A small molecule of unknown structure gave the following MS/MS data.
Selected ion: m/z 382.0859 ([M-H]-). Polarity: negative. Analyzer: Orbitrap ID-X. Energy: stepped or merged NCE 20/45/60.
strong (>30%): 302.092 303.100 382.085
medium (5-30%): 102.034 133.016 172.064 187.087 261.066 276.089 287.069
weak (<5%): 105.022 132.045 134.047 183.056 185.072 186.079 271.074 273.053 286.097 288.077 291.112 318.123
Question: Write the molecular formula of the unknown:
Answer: C19H17N3O4S
Question: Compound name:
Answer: NI-57
Question: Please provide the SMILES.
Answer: COc1cc(C#N)ccc1S(=O)(=O)Nc1ccc2c(c1)cc(C)c(=O)n2C
